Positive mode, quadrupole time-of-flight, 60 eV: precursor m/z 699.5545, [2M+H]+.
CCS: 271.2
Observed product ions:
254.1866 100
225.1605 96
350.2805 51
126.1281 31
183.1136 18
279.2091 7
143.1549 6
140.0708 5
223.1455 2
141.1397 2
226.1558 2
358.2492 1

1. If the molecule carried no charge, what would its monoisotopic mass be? 349.2729
2. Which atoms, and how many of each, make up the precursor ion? C40H71N6O4+
3. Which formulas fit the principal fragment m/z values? 350.2805 C20H36N3O2+, 254.1866 C13H24N3O2+, 225.1605 C12H21N2O2+, 183.1136 C9H15N2O2+, 126.1281 C8H16N+
4. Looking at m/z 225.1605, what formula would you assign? C12H21N2O2+
5. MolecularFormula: C20H35N3O2
6. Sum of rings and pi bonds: 5
7. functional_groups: amide; lactam; tertiary amine
8. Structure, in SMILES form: CCC1CN(C)CCCN1C(=O)C1CC(=O)N(C2CCCCCC2)C1
